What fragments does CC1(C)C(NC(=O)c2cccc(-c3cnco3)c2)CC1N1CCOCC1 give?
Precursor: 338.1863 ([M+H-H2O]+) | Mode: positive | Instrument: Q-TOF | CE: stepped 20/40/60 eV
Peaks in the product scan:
338.1861:25;256.1337:37;159.0813:57;152.1187:7;135.0926:53;133.0767:6;131.0862:7;120.0692:4;116.0628:9;115.0550:5;108.0816:6;95.0611:13;94.0656:10;93.0579:4;91.0549:12;70.0656:100
Ion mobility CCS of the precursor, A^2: 175.4
